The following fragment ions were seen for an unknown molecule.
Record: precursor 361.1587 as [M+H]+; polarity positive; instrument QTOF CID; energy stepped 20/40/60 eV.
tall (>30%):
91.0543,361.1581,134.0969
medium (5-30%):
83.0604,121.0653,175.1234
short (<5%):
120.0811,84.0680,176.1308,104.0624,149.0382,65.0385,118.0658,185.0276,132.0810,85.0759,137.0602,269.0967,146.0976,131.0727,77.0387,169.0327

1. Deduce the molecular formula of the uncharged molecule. C19H24N2O3S
2. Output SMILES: COc1cc(C)ccc1S(=O)(=O)N1CCN(Cc2ccccc2)CC1
3. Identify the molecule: 1-benzyl-4-(2-methoxy-4-methylbenzenesulfonyl)piperazine
